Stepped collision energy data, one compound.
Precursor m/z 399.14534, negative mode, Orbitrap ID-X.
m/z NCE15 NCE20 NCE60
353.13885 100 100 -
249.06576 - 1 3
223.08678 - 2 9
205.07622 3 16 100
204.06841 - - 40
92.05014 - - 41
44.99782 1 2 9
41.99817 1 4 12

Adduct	[M+HCOO]-
Fragments	205.07622 C14H9N2-, 92.05014 C6H6N-, 41.99817 CNO-
Formula	C22H18N4O
Smiles	O=C(NCCc1ccncc1)c1cc(-c2ccncc2)nc2ccccc12
